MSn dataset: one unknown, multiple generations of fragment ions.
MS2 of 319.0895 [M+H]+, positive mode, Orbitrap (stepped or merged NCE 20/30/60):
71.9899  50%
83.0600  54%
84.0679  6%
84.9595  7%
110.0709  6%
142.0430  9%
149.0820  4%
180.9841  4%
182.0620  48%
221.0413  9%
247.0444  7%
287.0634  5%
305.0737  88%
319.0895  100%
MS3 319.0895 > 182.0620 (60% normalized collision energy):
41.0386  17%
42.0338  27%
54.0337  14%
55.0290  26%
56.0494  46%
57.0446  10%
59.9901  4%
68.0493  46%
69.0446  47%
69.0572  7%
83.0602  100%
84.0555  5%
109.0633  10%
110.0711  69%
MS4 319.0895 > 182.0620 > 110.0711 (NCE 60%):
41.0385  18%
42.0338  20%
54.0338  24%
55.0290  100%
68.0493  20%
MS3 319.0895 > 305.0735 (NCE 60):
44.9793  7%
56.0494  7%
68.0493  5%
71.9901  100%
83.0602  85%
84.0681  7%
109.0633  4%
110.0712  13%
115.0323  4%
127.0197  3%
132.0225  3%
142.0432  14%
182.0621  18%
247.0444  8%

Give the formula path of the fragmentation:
C11H19N4O3S2+ -(C4H9O3S)-> C7H10N4S+
C11H19N4O3S2+ -(CH2)-> C10H17N4O3S2+
What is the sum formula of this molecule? C11H18N4O3S2. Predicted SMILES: COCc1nsc(N2CCN(S(=O)(=O)C3CC3)CC2)n1.
